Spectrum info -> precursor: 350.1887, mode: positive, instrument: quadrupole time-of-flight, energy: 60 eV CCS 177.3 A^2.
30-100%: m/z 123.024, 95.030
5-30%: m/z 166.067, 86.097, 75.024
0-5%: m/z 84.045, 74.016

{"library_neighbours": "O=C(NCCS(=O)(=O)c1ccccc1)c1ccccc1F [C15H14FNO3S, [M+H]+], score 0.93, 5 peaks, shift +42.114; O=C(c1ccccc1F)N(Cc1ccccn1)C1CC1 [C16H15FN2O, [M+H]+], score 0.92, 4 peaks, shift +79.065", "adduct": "[M+H]+", "formula": "C18H24FN3O3", "fragments": "166.067 C9H9FNO+; 123.024 C7H4FO+; 95.030 C6H4F+; 86.097 C5H12N+", "smiles": "C1C(C(=O)NCCNC(=O)c2ccccc2F)CC(=O)N1CC(C)C"}
